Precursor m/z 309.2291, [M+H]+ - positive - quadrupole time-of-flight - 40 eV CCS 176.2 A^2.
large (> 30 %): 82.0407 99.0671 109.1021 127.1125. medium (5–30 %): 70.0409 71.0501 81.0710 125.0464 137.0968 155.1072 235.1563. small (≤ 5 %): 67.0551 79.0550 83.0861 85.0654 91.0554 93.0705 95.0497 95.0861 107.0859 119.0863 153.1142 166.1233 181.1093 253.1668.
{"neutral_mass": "308.2212", "formula": "C16H28N4O2", "smiles": "CC(C)C1OCCCC1C(=O)NCc1ncnn1C(C)(C)C"}
